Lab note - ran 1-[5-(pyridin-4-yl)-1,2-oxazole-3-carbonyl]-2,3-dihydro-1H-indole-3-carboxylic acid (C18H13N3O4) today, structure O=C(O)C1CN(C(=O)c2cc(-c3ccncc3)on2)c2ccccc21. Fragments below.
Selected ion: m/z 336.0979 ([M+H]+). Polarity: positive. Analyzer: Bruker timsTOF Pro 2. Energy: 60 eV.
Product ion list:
major, > 30 %: 79.043 [C5H5N+] 91.055 [C7H7+] 116.050 [C8H6N+] 118.065 [C8H8N+] 119.061 [C7H7N2+] 147.056 [C8H7N2O+]
moderate, 5–30 %: 80.050 [C5H6N+] 92.050 [C6H6N+] 106.066 [C7H8N+] 120.045 [C7H6NO+] 134.060 [C8H8NO+]
